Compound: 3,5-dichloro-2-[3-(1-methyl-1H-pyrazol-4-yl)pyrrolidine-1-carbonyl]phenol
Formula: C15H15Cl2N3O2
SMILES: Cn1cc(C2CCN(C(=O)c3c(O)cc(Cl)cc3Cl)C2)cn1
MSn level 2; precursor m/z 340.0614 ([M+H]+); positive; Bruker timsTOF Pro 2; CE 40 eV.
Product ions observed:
82.0654(6%) C5H8N+ / 94.0656(8%) C6H8N+ / 95.0610(12%) C5H7N2+ / 108.0812(6%) C7H10N+ / 109.0763(7%) C6H9N2+ / 121.0765(4%) C7H9N2+ / 123.0921(53%) C7H11N2+ / 132.9610(6%) C5H3Cl2+ / 133.0763(4%) C8H9N2+ / 135.0920(37%) C8H11N2+ / 152.1186(100%) C8H14N3+ / 188.9509(92%) C7H3Cl2O2+ / 217.9768(6%) C8H6Cl2NO2+
CCS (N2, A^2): 176.3
